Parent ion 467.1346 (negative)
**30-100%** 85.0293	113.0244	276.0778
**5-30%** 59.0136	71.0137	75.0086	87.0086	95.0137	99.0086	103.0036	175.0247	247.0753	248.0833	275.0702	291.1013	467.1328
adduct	[M-H]-
formula	C25H24O9
precursor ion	C25H23O9-
fragments	276.0778 C18H12O3-, 113.0244 C5H5O3-, 85.0293 C4H5O2-
class	Benzene and substituted derivatives / Terphenyls
groups	carboxylic acid, phenol, alcohol, methoxy, glycoside, benzene ring
smiles	COc1c(-c2ccccc2)cc(OC2OC(C(=O)O)C(O)C(O)C2O)c(-c2ccccc2)c1O
name	Echoside B
main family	Streptomycetaceae
instrument	Orbitrap ID-X
collision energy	merged NCE 20/30/60
